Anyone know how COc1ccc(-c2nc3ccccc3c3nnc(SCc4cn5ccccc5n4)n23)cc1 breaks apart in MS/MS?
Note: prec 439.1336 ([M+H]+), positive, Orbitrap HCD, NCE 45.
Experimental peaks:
163.0319 : 6 C8H7N2S+, 132.0677 : 5 C8H8N2+, 131.0599 : 100 C8H7N2+, 105.0444 : 2
